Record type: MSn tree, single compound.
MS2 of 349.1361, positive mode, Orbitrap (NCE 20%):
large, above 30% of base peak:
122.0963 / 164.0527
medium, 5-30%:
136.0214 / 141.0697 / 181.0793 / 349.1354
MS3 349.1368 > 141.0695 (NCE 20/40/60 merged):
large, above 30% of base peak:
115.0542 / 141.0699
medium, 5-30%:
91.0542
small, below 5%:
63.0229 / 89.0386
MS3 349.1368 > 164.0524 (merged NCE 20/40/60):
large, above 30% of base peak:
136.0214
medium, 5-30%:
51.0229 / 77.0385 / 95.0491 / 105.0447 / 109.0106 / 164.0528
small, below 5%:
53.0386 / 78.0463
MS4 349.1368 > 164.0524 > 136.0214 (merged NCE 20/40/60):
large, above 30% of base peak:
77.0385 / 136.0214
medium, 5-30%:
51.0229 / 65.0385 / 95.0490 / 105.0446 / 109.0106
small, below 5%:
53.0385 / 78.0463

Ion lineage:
C21H21N2OS+ -(C10H12N2OS)-> C11H9+
C21H21N2OS+ -(C12H11NO)-> C9H10NS+ -(C2H4)-> C7H6NS+
By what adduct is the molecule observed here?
[M+H]+
Best-fit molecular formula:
C21H20N2OS
Any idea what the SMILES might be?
CCN(C(=S)NC(=O)Cc1cccc2ccccc12)c1ccccc1
Record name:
N-ethyl-N'-(1-naphthylacetyl)-N-phenylthiourea
